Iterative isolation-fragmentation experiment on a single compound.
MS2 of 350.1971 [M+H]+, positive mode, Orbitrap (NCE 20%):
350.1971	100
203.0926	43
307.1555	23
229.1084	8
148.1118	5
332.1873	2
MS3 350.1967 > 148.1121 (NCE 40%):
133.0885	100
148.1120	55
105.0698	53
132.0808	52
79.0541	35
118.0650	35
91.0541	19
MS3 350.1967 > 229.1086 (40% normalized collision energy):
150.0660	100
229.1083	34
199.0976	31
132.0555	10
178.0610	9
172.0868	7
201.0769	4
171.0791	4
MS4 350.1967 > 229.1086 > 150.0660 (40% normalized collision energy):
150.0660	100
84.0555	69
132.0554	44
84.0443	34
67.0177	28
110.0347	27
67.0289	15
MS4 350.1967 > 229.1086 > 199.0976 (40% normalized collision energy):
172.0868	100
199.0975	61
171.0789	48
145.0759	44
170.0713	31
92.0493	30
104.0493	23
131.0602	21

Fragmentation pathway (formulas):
C20H24N5O+ -(C10H10N4O)-> C10H14N+
C20H24N5O+ -(C8H11N)-> C12H13N4O+ -(CH2O)-> C11H11N4+
Q: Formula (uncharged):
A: C20H23N5O
Q: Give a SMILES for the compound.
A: Cc1ccc(C)c(N2CCN(C(=O)c3cc(C)n4nccc4n3)CC2)c1
Q: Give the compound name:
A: 1-(2,5-DIMETHYLPHENYL)-4-{7-METHYLPYRAZOLO[1,5-A]PYRIMIDINE-5-CARBONYL}PIPERAZINE
